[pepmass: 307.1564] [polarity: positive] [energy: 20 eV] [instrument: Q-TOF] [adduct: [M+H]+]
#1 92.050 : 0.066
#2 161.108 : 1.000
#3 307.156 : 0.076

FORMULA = C18H18N4O
RDBE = 12
SMILES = c1ccc(-c2noc(CN(Cc3cccnc3)C3CC3)n2)cc1
